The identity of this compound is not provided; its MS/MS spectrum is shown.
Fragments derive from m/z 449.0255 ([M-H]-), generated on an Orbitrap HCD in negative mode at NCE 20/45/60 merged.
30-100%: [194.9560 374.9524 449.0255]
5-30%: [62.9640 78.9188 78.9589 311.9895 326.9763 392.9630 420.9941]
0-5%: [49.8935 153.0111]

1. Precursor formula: C19H19BrN2O4P-
2. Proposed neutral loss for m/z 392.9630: C4H8
3. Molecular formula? C19H20BrN2O4P
4. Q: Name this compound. Ibrolipim
5. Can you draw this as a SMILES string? CCOP(=O)(Cc1ccc(C(=O)Nc2ccc(Br)cc2C#N)cc1)OCC
